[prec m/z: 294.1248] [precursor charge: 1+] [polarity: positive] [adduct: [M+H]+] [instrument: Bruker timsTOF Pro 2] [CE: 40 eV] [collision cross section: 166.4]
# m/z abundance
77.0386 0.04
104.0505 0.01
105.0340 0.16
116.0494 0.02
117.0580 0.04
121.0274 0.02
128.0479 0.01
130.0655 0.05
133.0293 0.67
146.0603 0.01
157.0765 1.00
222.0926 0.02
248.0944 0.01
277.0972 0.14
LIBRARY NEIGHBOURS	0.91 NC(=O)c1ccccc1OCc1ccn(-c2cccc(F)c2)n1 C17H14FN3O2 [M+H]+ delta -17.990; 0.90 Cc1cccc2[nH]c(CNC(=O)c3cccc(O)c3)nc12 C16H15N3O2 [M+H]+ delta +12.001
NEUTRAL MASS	293.1164
CANDIDATE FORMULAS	C9H19F4N3OS (-3.3 ppm), C17H15N3O2 (+3.7 ppm), C12H16ClN7 (+6.7 ppm); 28 CHNOPSFCl formulas within 10 ppm
FORMULA	C17H15N3O2
FRAGMENTS	277.0972 C17H13N2O2+; 157.0765 C10H9N2+; 133.0293 C8H5O2+; 105.0340 C7H5O+; 77.0386 C6H5+
DIAGNOSTIC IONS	105.0340 = benzoyl, 77.0386 = phenyl
SMILES	n1(-c2ccccc2)ccc(COc2ccccc2C(N)=O)n1
NAME	2-[(1-phenyl-1H-pyrazol-3-yl)methoxy]benzamide
